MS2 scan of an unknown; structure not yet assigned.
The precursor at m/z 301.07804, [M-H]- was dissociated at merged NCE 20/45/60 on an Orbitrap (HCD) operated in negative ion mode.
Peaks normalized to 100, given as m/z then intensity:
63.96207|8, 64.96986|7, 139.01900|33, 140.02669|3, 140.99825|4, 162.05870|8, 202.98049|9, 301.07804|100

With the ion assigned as [M-H]-, the free molecule has mass 301.07804 + 1.0073 = 302.0853.
28 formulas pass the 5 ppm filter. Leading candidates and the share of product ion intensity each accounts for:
C19H11FN2O -0.7 ppm, 60%
C13H19ClN2O2S -0.9 ppm, 100%
C11H15FN4O3S +1.4 ppm, 87%
C16H12F2N2O2 -4.5 ppm, 66%
C7H14F3N6O2P -4.9 ppm, 66%
Formula C13H19ClN2O2S matches the most product ion signal (-0.9 ppm, 5 rings plus double bonds).
Subformula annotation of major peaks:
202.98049 C7H6ClNO2S-, loss of C6H12N
162.05870 C6H12NO2S-, loss of C7H6ClN
64.96986 HO2S-, loss of C13H17ClN2
63.96207 O2S-, loss of C13H18ClN2
Which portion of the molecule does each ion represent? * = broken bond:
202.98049 *S(=O)(=O)Nc1cc(Cl)ccc1C
162.05870 *S(=O)(=O)N1CCC(C)CC1
Which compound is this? N-(5-chloro-2-methylphenyl)-4-methylpiperidine-1-sulfonamide, C13H19ClN2O2S, SMILES Cc1ccc(Cl)cc1NS(=O)(=O)N1CCC(C)CC1.
